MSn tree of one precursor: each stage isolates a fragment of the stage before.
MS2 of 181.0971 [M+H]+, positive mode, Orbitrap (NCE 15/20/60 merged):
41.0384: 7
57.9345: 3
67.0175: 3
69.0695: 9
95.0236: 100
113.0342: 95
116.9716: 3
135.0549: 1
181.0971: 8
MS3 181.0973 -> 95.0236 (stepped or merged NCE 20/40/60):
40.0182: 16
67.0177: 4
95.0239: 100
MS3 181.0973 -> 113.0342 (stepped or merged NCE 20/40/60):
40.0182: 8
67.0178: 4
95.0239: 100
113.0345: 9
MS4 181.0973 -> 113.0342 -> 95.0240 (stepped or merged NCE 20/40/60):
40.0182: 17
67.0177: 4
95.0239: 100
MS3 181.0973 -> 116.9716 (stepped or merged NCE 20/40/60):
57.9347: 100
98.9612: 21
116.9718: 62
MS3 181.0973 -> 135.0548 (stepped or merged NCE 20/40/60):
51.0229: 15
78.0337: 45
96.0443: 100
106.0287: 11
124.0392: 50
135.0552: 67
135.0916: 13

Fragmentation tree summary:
C9H13N2O2+ -(C5H10O)-> C4H3N2O+
C9H13N2O2+ -(C5H8)-> C4H5N2O2+ -(H2O)-> C4H3N2O+
C9H13N2O2+ -(C2H6O)-> C7H7N2O+
Formula: C9H12N2O2
Smiles: O=C(O)c1ccnn1C1CCCC1
Name: 1-cyclopentyl-1H-pyrazole-5-carboxylic acid
